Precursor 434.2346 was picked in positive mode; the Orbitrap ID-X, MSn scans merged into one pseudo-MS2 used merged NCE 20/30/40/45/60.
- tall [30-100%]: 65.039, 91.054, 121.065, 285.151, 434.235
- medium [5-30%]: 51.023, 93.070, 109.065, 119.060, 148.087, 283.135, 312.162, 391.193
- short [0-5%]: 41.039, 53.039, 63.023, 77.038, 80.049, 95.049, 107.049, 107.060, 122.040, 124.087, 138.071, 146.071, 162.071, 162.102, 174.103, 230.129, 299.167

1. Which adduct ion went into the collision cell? [M+H]+
2. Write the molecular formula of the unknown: C25H28FN5O
3. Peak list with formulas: 285.151 C16H18FN4+, 148.087 C8H10N3+, 121.065 C8H9O+, 91.054 C7H7+, 65.039 C5H5+
4. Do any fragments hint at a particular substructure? 91.054 = benzyl/tropylium
5. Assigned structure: COc1ccccc1CN1CCc2nc(N3CCN(c4ccccc4F)CC3)ncc2C1
6. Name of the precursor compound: 1-(2-FLUOROPHENYL)-4-{6-[(2-METHOXYPHENYL)METHYL]-5H,6H,7H,8H-PYRIDO[4,3-D]PYRIMIDIN-2-YL}PIPERAZINE
